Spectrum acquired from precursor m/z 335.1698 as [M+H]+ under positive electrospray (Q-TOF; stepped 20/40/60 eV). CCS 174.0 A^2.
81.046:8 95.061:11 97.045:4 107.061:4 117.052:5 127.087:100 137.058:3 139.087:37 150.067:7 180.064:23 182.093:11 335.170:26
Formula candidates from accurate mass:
C14H21F3N4O2 (+2.6 ppm), C12H18N10O2 (+3.3 ppm), C16H22N4O4 (-4.7 ppm), C17H18N8 (-8.7 ppm), C14H27N2O5P (-9.7 ppm); 37 CHNOPSFCl formulas within 10 ppm
Which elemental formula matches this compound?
C14H21F3N4O2
Fragmentation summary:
182.093 C8H12N3O2+; 180.064 C7H9F3NO+; 127.087 C6H11N2O+; 117.052 C6H7F2+; 107.061 C6H7N2+
Structure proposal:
COCCn1cc(CNC(=O)N2CCCC(C(F)(F)F)C2)cn1
